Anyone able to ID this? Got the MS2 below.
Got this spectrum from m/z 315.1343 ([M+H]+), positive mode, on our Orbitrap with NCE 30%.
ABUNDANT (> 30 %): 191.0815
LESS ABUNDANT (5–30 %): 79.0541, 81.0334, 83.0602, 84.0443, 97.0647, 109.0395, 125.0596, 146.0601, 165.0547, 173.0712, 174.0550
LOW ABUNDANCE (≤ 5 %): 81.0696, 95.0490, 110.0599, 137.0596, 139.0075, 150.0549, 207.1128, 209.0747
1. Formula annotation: C17H18N2O4
2. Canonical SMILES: c1ccc2c(c1)OCC(Cc1noc(C3CC4CCC3O4)n1)O2
